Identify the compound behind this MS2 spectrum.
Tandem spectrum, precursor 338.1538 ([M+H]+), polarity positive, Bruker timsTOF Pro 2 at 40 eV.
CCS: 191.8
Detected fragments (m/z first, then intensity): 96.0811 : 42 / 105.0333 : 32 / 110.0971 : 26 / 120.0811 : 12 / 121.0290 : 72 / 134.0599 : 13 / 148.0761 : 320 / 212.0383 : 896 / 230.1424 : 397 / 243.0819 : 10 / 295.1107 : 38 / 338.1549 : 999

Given [M+H]+, one obtains M = 338.1538 - 1.0073 = 337.1465 Da.
Of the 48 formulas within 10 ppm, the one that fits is C16H23N3O3S (+1.5 ppm, RDBE 7).
Fragment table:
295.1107 C14H19N2O3S+, loss of C2H5N
230.1424 C14H18N2O+, loss of C2H6NO2S
212.0383 C9H10NO3S+, loss of C7H14N2
148.0761 C9H10NO+, loss of C7H14N2O2S
105.0333 C7H5O+, loss of C9H19N3O2S; benzoyl
96.0811 C6H10N+, loss of C10H14N2O3S
These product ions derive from CCNS(=O)(=O)c1ccc(C(=O)N2CC3CN(C)CC3C2)cc1, molecular formula C16H23N3O3S.
